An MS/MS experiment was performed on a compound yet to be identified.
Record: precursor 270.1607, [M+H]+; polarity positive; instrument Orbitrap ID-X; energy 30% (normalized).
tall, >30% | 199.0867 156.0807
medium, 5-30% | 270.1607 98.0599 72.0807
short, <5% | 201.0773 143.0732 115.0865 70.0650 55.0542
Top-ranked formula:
C16H19N3O
Translate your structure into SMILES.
O=C(NCCc1ccc2ncccc2c1)N1CCCC1
